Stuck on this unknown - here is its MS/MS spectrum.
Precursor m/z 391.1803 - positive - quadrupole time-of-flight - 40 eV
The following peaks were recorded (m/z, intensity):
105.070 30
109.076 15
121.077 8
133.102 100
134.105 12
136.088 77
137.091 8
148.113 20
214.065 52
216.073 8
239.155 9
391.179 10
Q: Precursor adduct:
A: [M+H]+
Q: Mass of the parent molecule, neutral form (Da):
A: 390.1726
Q: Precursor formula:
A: C19H27N4O3S+
Q: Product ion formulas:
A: 148.113 C10H14N+; 136.088 C7H10N3+; 133.102 C10H13+; 109.076 C6H9N2+; 105.070 C8H9+
Q: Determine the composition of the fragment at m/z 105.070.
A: C8H9+
Q: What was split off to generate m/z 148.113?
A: C9H13N3O3S
Q: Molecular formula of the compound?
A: C19H26N4O3S
Q: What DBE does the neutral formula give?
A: 9
Q: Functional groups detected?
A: amide; sulfonamide; benzene ring; pyrazole
Q: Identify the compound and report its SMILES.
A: CC(C)c1ccc(CNC(=O)C2c3cnn(C)c3CCN2S(C)(=O)=O)cc1
